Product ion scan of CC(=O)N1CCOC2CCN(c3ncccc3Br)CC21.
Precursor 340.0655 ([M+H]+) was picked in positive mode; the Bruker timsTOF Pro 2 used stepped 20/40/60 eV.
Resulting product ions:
s (over 30%):
340.067 [C14H19BrN3O2+]
m (5 to 30%):
100.077 [C5H10NO+] 126.092 [C7H12NO+] 155.945 [C5H3BrN+] 184.972 [C6H6BrN2+] 237.004 [C10H10BrN2+] 255.014 [C10H12BrN2O+] 298.055 [C12H17BrN3O+]
w (up to 5%):
86.061 [C4H8NO+] 175.087 [C10H11N2O+] 196.972 [C7H6BrN2+] 208.972 [C8H6BrN2+] 225.004 [C9H10BrN2+]
Collision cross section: 160.1
